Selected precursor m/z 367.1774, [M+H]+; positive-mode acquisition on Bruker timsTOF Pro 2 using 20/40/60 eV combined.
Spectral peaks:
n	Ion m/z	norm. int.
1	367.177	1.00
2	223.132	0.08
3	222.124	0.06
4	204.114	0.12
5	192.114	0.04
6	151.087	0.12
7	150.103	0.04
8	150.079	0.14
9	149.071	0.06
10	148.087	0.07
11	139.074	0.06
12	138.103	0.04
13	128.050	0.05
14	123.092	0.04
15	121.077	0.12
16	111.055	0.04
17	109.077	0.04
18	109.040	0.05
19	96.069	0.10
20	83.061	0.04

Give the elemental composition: C20H22N4O3. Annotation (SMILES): CC(Oc1cnc2ccccc2c1)C(=O)NC1CCOC1c1nccn1C.
